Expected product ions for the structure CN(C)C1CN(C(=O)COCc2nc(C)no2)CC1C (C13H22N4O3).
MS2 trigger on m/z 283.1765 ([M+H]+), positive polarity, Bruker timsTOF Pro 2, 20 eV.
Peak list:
**Strong, > 30 %** 155.046 [C6H7N2O3+] 241.130 [C10H17N4O3+] 283.177 [C13H23N4O3+]
**Medium, 5–30 %** 84.081 [C5H10N+] 127.051 [C5H7N2O2+] 238.120 [C11H16N3O3+]
**Weak, ≤ 5 %** 112.112 [C7H14N+] 129.139 [C7H17N2+]
CCS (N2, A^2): 158.4
